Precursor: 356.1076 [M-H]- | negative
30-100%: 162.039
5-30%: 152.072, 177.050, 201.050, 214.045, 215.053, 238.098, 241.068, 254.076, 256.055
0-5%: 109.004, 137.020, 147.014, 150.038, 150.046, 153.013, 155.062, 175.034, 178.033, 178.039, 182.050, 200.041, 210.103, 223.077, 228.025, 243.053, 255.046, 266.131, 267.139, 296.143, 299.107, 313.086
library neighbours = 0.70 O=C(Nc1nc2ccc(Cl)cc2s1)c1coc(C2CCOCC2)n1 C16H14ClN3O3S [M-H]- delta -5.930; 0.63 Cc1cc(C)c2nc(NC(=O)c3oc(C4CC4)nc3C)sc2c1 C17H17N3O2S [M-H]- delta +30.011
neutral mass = 357.1147
formula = C18H19N3O3S
fragments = 214.045 C11H8N3S-, 177.050 C9H9N2S-, 162.039 C9H8NS-
smiles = Cc1cc(C)c2nc(NC(=O)c3coc(C4CCOCC4)n3)sc2c1
name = N-(4,6-dimethyl-1,3-benzothiazol-2-yl)-2-(oxan-4-yl)-1,3-oxazole-4-carboxamide
instrument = Bruker timsTOF Pro 2
collision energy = 60 eV
ccs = 198.6
